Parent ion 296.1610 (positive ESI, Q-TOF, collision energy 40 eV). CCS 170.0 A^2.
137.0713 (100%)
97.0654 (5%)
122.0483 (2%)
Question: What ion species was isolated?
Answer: [M+H]+
Question: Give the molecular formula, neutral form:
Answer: C14H21N3O4
Question: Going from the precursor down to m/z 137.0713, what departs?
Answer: C7H13NO3
Question: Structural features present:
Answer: carboxylic acid, amide, pyrazole
Question: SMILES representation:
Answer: CC(C)c1cc(C(=O)NCC2(C(=O)O)CCOCC2)n[nH]1
Question: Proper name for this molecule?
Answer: 4-({[5-(propan-2-yl)-1H-pyrazol-3-yl]formamido}methyl)oxane-4-carboxylic acid
